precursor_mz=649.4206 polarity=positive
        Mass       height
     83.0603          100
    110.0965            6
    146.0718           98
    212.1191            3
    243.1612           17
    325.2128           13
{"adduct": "[2M+H]+", "neutral_mass": "324.2062", "formula": "C18H24N6", "rdbe": "10", "name": "5-[methyl({[(2R,3S)-1-methyl-2-(1-methyl-1H-imidazol-5-yl)piperidin-3-yl]methyl})amino]pyridine-2-carbonitrile", "smiles": "c1ncn(C)c1C1C(CN(C)c2ccc(C#N)nc2)CCCN1C", "instrument": "Bruker timsTOF Pro 2", "collision_energy": "60 eV", "ccs": "246.4"}
